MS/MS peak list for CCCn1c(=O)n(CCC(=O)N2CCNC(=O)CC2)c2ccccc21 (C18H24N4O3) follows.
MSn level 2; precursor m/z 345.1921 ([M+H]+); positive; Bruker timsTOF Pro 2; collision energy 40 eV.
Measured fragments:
119.0613 22
147.0563 78
169.0976 46
177.1028 61
189.1031 999
231.1128 51
Ion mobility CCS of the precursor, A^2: 175.4
